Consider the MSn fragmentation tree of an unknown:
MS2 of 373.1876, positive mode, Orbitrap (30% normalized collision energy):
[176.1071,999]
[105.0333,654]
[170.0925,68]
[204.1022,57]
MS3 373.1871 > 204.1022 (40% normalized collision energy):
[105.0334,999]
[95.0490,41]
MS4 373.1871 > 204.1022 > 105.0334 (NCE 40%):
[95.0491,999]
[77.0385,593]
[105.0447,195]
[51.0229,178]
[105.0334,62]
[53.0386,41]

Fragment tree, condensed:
C19H25N4O4+ -(C7H11N3O2)-> C12H14NO2+ -(C5H9NO)-> C7H5O+
1. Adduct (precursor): [M+H]+
2. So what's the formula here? C19H24N4O4
3. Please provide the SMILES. CC(C)C(NC(=O)c1ccccc1)C(=O)NCc1cc(=O)n(C)c(=O)n1C
